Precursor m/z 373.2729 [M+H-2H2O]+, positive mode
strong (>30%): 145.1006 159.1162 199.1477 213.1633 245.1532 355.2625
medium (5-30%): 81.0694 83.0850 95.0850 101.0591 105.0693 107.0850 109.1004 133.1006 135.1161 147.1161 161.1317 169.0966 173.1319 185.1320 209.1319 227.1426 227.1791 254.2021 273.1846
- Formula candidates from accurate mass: C22H42F2O2S (-1.5 ppm), C24H40O5 (-2.0 ppm), C25H44S2 (-4.1 ppm); 15 CHNOPSFCl formulas within 5 ppm
- Top-ranked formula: C24H40O5
- Which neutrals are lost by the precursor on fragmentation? H2O (water) to 355.2625
- Degrees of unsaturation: 5
- Predicted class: Lipids and lipid-like molecules > Steroids and steroid derivatives > Bile acids, alcohols and derivatives
- To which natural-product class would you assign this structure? Terpenoids; Steroids
- Suggested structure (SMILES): C12CCC(C(C)CCC(=O)O)C1(C)C(O)CC1C2C(O)CC2CC(O)CCC21C
- Known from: Homo sapiens, Caenorhabditis elegans
- Instrument: Orbitrap ID-X
- CE: NCE 30%
